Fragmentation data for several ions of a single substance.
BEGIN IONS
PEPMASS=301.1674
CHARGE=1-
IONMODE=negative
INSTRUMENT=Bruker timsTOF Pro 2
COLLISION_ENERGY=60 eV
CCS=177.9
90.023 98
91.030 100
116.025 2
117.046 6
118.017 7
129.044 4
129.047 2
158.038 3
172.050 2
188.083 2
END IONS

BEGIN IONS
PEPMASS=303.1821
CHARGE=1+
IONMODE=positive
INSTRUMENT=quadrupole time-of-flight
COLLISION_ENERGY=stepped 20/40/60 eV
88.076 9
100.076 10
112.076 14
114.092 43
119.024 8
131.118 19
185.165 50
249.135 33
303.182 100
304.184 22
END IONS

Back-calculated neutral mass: 302.1747 from 301.1674 as [M-H]-, 302.1748 from 303.1821 as [M+H]+.
Q: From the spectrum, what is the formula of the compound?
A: C16H22N4O2
Q: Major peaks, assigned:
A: from the [M-H]- precursor, 158.038 C8H4N3O-; 118.017 C6H2N2O-; 91.030 C5H3N2-; 90.023 C5H2N2-
Q: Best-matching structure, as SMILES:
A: C1(CN(CC2CC2)C(=O)c2cc(C#N)c[nH]2)CN(C)CCO1
